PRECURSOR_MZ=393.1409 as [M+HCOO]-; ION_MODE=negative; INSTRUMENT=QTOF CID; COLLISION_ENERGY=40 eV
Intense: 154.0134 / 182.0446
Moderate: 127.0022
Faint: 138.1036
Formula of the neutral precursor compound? C17H21FN4OS. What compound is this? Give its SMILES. Cc1[nH]ncc1CCCNC(=O)NC1CCSc2c(F)cccc21.
